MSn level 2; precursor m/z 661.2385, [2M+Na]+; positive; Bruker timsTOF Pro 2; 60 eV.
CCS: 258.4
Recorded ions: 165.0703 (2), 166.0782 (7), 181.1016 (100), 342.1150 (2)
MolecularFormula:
C17H21NO3S
Resolved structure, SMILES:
S(=O)(=O)(CCOC)NC(c1ccccc1)c1ccc(C)cc1
